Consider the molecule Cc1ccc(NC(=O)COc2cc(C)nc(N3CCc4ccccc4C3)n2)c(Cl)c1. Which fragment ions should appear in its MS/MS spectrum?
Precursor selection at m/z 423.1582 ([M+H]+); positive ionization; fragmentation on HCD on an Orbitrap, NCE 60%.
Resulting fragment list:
{"msms": [[242.1287,97],[240.1131,10],[225.1024,10],[224.1183,20],[160.0757,12],[154.0419,15],[150.0663,10],[138.0662,100],[117.0699,31],[109.0397,9],[105.0699,9],[84.0443,15]]}
